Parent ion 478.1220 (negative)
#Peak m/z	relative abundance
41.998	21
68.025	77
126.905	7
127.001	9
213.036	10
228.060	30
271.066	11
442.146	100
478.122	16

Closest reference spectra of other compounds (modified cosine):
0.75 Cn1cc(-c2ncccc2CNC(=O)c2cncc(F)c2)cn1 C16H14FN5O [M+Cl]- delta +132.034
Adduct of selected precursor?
[M+Cl]-
Proposed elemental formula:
C23H21N7OS
Fragment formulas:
442.146 C23H20N7OS-, 228.060 C12H10N3S-, 68.025 C2H2N3-
In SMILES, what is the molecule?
Cc1nn(C)c2nc(-c3cccs3)cc(C(=O)NCc3ccccc3Cn3cncn3)c12
Which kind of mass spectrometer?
Orbitrap ID-X, MSn scans merged into one pseudo-MS2
Which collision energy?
NCE 15/20/40/60 merged
